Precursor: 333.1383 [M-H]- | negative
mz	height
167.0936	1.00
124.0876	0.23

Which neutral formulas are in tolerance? C11H23ClN8S (+0.3 ppm), C16H19FN4O3 (+4.4 ppm), C12H24F2O8 (+4.9 ppm), C13H23FN4O3S (-5.7 ppm); 56 CHNOPSFCl formulas within 10 ppm. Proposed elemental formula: C16H19FN4O3. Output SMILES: CC(C)(C)n1cnc(C(=O)NCC(C(=O)O)c2ccc(F)cc2)n1. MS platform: Bruker timsTOF Pro 2. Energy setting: 20 eV. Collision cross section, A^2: 207.6.
